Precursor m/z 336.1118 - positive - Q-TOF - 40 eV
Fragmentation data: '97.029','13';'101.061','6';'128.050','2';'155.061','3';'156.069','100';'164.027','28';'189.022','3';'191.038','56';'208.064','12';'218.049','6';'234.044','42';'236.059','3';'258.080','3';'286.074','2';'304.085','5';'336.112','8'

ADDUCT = [M+H]+
NEUTRAL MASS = 335.1037
CANDIDATE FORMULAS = C10H22FNO8S (-1.5 ppm), C16H18ClN3O3 (+2.5 ppm), C12H16F3N5OS (+5.2 ppm), C19H14FN3O2 (-7.4 ppm), C17H21NO2S2 (+9.4 ppm); 74 CHNOPSFCl formulas within 10 ppm
FORMULA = C16H18ClN3O3
GROUPS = amide, methoxy, benzene ring, imidazole, aryl chloride
SMILES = COC1(C(=O)NCc2c(Cl)cccc2-n2ccnc2)CCOC1
NAME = N-{[2-chloro-6-(1H-imidazol-1-yl)phenyl]methyl}-3-methoxyoxolane-3-carboxamide
